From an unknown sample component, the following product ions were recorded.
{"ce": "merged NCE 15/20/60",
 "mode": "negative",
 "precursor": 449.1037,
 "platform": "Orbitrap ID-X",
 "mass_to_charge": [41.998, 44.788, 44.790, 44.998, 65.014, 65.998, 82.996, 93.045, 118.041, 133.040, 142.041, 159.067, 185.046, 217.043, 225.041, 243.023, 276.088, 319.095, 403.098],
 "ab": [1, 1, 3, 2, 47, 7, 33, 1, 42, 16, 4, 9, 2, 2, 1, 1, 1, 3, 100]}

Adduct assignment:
[M+HCOO]-
Report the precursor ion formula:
C21H17N6O4S-
Suggest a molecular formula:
C20H16N6O2S
Functional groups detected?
amide; aniline nitrogen; benzene ring; pyridine; thiophene; pyrazole
Connectivity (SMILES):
n1cc(C(=O)Nc2cccc(NC(=O)c3cccs3)c2)c(N)n1-c1ccccn1
